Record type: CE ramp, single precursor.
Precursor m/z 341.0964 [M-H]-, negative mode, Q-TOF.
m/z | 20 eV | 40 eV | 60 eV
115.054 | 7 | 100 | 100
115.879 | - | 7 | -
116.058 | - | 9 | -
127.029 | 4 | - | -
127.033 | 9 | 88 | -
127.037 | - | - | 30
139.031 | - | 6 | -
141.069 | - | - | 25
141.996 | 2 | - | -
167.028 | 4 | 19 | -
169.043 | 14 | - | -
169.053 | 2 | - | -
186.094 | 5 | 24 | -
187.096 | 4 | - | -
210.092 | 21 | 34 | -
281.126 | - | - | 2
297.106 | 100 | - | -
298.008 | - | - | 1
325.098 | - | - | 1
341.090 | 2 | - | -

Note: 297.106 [C17H17N2OS-] is the top peak at low CE, replaced by 115.054 [C9H7-] once the energy is high.
FRAGMENTS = 297.106 C17H17N2OS-, 186.094 C12H12NO-, 169.043 C7H9N2OS-, 167.028 C7H7N2OS-, 127.033 C5H7N2S-, 115.054 C9H7-
FORMULA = C18H18N2O3S
SMILES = O=C(O)c1csc(CCNC(=O)C2CC23CCc2ccccc23)n1
